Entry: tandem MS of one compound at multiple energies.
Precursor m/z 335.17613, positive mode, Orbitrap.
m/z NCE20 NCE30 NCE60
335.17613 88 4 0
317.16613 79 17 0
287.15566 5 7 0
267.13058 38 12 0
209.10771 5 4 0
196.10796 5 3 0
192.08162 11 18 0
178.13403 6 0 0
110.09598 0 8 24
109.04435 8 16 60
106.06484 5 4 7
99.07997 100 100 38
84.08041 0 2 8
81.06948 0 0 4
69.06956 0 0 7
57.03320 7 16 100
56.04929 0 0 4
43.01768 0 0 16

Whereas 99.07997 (C6H11O+) is the most intense fragment under gentle conditions, 57.03320 (C3H5O+) prevails under harsh ones.
ADDUCT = [M+H]+
FORMULA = C18H23FN2O3
SMILES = Fc1ccc(CN2CCC(NC(=O)C3(C)CCCOC3)C2=O)cc1
